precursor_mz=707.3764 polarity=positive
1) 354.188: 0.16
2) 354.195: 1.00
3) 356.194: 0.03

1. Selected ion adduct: [2M+H]+
2. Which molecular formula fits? C19H23N5O2
3. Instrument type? Bruker timsTOF Pro 2
4. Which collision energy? 20 eV
5. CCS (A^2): 265.0
